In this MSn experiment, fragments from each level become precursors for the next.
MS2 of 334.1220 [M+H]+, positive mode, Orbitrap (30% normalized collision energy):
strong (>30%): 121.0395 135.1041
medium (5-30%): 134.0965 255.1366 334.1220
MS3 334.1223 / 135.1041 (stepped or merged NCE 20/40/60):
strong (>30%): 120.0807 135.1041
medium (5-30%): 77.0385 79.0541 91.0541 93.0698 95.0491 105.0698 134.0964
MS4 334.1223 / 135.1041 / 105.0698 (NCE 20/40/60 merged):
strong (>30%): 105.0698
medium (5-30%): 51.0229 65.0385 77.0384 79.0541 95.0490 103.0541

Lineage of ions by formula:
C16H20N3O3S+, minus C7H7N2O3S gives C9H13N+, minus CH4N gives C8H9+
{"formula": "C16H19N3O3S", "smiles": "c1ncccc1NC(=O)CN(c1cc(C)ccc1C)S(C)(=O)=O", "name": "2-[2,5-dimethyl(methylsulfonyl)anilino]-N-(3-pyridinyl)acetamide"}
